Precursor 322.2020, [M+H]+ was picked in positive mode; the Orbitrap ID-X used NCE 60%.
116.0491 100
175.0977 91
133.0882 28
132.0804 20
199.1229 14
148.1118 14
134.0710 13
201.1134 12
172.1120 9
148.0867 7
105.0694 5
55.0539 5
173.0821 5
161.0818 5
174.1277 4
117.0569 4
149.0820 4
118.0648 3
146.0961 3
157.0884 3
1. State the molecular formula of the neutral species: C19H23N5
2. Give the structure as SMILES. Cc1cccc(N2CCN(c3nc4cccnc4n3C)CC2)c1C
